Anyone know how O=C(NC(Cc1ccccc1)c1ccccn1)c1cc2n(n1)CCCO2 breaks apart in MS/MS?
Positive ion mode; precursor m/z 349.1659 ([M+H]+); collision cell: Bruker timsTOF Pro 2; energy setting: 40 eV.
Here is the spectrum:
# Intense, >30%
151.051 [C7H7N2O2+] 182.097 [C13H12N+]
# Moderate, 5-30%
107.061 [C6H7N2+] 167.073 180.081 [C13H10N+]
Collision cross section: 184.8
